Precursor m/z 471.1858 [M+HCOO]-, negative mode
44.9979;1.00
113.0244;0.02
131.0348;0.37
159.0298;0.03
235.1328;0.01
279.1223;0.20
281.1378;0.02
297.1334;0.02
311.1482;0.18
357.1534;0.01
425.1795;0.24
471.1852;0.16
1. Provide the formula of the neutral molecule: C21H30O9
2. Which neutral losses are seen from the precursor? CH2O2 (formic acid from the adduct) to 425.1795
3. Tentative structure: C=C(C(=O)OC1CC2(C)C(O)CCC(C=O)C2C(O)C1C(=C)C(=O)OC)C(O)CO
4. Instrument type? Orbitrap ID-X
5. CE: 15% (normalized)
